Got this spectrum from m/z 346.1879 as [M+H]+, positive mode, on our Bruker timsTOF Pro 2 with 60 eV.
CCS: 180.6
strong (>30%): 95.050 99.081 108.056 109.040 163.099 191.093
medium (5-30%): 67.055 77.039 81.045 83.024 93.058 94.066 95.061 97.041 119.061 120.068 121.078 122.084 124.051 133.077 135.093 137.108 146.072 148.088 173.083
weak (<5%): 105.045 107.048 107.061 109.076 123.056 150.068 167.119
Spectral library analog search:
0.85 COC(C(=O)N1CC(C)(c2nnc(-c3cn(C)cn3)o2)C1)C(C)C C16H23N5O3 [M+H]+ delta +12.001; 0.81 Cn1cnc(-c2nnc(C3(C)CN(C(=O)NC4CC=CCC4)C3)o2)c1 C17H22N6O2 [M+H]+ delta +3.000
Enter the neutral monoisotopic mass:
345.1801
Which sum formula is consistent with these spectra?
C17H23N5O3
Product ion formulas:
191.093 C9H11N4O+, 163.099 C8H11N4+, 109.040 C5H5N2O+, 108.056 C5H6N3+, 99.081 C6H11O+, 95.061 C5H7N2+, 95.050 C6H7O+, 94.066 C6H8N+
Substructure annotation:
amide; methoxy; imidazole
Resolved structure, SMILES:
Cn1cnc(-c2nnc(C3(C)CN(C(=O)C4(OC)CCCC4)C3)o2)c1
Name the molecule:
2-[1-(1-methoxycyclopentanecarbonyl)-3-methylazetidin-3-yl]-5-(1-methyl-1H-imidazol-4-yl)-1,3,4-oxadiazole
